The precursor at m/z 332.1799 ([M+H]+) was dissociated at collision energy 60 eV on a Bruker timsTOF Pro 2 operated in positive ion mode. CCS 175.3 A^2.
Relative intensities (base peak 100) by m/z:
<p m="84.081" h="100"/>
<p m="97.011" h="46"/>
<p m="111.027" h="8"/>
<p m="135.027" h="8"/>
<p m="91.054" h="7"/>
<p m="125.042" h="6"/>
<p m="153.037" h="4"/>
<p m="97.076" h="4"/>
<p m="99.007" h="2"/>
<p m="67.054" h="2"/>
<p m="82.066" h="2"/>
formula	C18H25N3OS
name	1-[3-(3,5-dimethyl-1H-pyrazol-1-yl)piperidin-1-yl]-4-(thiophen-2-yl)butan-1-one
smiles	Cc1cc(C)n(C2CCCN(C(=O)CCCc3cccs3)C2)n1
